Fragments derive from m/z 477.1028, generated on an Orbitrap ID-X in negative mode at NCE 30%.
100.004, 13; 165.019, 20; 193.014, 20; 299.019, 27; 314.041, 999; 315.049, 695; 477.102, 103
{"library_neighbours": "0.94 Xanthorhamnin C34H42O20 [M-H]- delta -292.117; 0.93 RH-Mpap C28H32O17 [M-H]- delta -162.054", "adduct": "[M-H]-", "formula": "C22H22O12", "rdbe": "12", "smiles": "COc1cc(O)c2c(=O)c(OC3OC(CO)C(O)C(O)C3O)c(-c3ccc(O)c(O)c3)oc2c1", "name": "Rhamnetin 3-O-", "reported_from": "Oxytropis strobilacea, Oxytropis racemosa"}
